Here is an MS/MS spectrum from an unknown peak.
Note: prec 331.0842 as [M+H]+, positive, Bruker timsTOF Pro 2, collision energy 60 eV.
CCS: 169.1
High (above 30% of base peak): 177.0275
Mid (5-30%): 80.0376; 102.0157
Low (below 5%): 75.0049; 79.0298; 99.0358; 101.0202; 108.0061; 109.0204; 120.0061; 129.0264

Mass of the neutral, [M+H]+ basis: 331.0842 - 1.0073 = 330.0769 Da
82 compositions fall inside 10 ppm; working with C13H13F3N4OS (+2.1 ppm; RDBE 8).
Explaining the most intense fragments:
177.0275 C6H4F3N2O+, loss of C7H10N2S
129.0264 C5H3F2N2+, loss of C8H11FN2OS
With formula C13H13F3N4OS, the structure that explains the spectrum is Cc1csc(N(C(=O)c2cc(C(F)(F)F)n(C)n2)C2CC2)n1.
